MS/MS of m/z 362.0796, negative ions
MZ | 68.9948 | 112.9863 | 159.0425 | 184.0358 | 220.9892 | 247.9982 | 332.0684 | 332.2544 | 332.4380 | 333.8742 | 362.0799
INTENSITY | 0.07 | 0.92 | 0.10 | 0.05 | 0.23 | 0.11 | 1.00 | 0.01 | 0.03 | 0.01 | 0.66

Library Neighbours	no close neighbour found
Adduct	[M-H]-
Candidate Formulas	C14H16F3N3O3S (+1.2 ppm), C10H23FN3O4PS2 (+4.7 ppm), C15H23FNO2PS2 (-6.4 ppm); 114 CHNOPSFCl formulas within 10 ppm
Formula	C14H16F3N3O3S
Neutral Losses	CH2O (formaldehyde) to 332.0684
Name	(4-propyl-5-{[2-(trifluoromethyl)phenyl]methanesulfonyl}-4H-1,2,4-triazol-3-yl)methanol
Smiles	c1(CO)nnc(S(=O)(=O)Cc2ccccc2C(F)(F)F)n1CCC
Instrument	Bruker timsTOF Pro 2
Collision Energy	20 eV
Ccs	177.5
